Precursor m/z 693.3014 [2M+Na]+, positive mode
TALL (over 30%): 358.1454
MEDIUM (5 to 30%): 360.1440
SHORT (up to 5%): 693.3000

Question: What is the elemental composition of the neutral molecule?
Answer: C18H25NO3S
Question: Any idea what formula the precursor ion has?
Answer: C36H50N2NaO6S2+
Question: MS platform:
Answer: Bruker timsTOF Pro 2
Question: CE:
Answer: 20 eV
Question: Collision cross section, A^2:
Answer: 261.1
